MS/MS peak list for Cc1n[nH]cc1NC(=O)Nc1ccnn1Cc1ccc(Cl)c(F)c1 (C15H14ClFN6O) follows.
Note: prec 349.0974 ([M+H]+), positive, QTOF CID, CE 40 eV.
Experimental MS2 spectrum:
MAJOR, > 30 %: 124.051, 143.006 | MODERATE, 5–30 %: 81.045, 84.056 | MINOR, ≤ 5 %: 96.056, 98.071, 136.051, 147.048, 226.055
